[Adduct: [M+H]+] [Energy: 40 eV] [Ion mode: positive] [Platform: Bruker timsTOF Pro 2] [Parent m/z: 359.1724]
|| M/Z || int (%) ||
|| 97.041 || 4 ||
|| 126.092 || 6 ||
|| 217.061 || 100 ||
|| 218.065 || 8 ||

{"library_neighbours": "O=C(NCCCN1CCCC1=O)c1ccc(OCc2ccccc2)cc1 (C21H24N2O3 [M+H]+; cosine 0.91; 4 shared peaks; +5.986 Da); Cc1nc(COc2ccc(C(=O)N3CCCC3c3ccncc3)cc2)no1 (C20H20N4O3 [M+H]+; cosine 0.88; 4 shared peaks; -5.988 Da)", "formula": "C18H22N4O4", "fragments": "217.061 C11H9N2O3+, 126.092 C7H12NO+, 97.041 C4H5N2O+", "smiles": "c1(C)nc(COc2ccc(C(=O)NCCC(=O)N3CCCC3)cc2)no1"}
